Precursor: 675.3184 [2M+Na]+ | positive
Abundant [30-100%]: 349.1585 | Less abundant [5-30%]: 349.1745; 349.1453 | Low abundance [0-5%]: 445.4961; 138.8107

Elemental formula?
C19H22N2O3
Instrument:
Bruker timsTOF Pro 2
CE:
40 eV
CCS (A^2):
269.7
